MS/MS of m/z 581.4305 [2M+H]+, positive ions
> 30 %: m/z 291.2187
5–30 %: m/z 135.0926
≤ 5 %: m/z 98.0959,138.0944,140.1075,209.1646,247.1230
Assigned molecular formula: C16H26N4O
Which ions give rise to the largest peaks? 291.2187 C16H27N4O+; 209.1646 C12H21N2O+; 140.1075 C8H14NO+; 135.0926 C8H11N2+
SMILES: n1(C)cc(C2CCCN2CC2CCN(C(C)=O)CC2)cn1
Instrument: Bruker timsTOF Pro 2
Collision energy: 40 eV
CCS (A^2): 229.3
